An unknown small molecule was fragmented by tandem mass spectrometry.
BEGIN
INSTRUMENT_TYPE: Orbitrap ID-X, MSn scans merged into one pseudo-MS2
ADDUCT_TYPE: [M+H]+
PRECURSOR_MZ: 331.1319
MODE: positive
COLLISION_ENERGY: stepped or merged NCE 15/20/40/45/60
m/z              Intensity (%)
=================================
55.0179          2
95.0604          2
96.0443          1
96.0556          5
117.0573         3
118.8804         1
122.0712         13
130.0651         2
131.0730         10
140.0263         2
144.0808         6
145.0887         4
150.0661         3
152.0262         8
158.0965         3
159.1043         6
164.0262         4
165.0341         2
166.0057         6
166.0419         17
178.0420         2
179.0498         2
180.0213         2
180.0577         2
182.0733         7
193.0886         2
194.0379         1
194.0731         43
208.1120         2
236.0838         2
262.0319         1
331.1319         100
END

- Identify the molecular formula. C17H19ClN4O
- Assigned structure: C(=O)(C1CCc2nncn2C1)N1CC(C)(C)c2c(Cl)cccc21
